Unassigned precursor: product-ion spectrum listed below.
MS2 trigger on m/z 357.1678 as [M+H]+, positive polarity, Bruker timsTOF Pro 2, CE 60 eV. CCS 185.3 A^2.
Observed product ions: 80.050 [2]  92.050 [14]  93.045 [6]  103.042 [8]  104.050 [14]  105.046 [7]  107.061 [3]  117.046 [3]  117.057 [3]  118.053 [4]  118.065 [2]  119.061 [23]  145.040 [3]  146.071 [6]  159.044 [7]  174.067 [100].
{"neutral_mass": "356.1597", "precursor_ion": "C17H21N6O3+", "fragments": "174.067 C9H8N3O+; 119.061 C7H7N2+; 105.046 C6H5N2+", "formula": "C17H20N6O3", "rdbe": "11", "groups": "amide; alcohol; pyrrolidine; pyrazole", "smiles": "Cn1cc(OC2CN(C(=O)c3cnn(C)c3-n3cccc3)CC2O)cn1"}
